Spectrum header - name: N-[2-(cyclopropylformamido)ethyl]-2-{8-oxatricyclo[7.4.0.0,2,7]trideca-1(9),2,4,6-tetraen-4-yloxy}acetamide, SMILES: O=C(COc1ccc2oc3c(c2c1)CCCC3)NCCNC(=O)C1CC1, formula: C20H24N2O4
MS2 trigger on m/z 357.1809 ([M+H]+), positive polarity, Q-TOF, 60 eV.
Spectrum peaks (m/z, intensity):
mz: [84.069, 85.053, 91.055, 112.076, 115.055, 128.062, 131.086, 143.050, 144.057, 145.066, 145.102, 158.073, 159.081, 160.052, 171.081, 173.060, 173.097, 187.076, 188.083, 201.092]
rel_int: [22, 29, 8, 46, 9, 10, 10, 9, 5, 9, 6, 7, 14, 27, 30, 19, 29, 20, 11, 100]
CCS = 197.8
